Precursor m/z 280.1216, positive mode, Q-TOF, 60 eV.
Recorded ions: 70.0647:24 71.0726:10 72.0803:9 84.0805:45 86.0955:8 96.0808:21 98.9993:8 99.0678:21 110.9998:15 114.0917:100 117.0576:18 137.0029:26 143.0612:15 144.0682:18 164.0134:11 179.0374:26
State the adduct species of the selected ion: [M+H]+. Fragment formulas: 179.0374 C9H8ClN2+, 114.0917 C6H12NO+, 96.0808 C6H10N+, 84.0805 C5H10N+, 70.0647 C4H8N+. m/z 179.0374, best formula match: C9H8ClN2+. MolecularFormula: C14H18ClN3O. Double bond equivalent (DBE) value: 7. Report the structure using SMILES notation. CC1CN(Cc2nc3cc(Cl)ccc3n2C)CCO1.
